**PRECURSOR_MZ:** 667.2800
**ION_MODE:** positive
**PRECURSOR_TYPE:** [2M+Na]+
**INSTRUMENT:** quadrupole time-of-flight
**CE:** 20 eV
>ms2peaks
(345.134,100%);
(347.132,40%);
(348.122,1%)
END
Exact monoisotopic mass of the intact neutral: 322.1448
Which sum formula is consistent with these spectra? C17H23ClN2O2
